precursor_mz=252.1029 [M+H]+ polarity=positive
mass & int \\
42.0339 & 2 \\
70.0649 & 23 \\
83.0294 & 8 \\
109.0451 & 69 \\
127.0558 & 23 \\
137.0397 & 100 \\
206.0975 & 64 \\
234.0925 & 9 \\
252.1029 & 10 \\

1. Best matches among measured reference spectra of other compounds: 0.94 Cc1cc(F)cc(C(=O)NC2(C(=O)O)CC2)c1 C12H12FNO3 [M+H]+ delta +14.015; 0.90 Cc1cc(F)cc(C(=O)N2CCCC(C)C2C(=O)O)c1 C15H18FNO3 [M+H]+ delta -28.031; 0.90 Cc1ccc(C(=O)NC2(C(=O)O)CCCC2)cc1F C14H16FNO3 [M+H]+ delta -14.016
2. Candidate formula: C13H14FNO3
3. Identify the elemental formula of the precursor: C13H15FNO3+
4. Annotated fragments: 206.0975 C12H13FNO+; 137.0397 C8H6FO+; 109.0451 C7H6F+
5. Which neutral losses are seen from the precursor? CH2O2 (formic acid (or H2O + CO)) to 206.0975
6. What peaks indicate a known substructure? 109.0451 = fluorobenzyl
7. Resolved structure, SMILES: Cc1cc(F)cc(C(=O)NC2(C(=O)O)CCC2)c1
8. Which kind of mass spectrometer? Orbitrap ID-X
9. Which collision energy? merged NCE 15/20/60
